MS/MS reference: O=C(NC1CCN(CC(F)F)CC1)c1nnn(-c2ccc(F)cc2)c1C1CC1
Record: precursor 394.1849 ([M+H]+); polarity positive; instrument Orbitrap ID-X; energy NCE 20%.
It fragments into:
148.0931	100	C7H12F2N+
146.0775	40	C7H10F2N+
394.1845	37	C19H23F3N5O+
202.0663	13
176.0871	7
191.0990	3	C8H13F2N2O+
174.0714	3
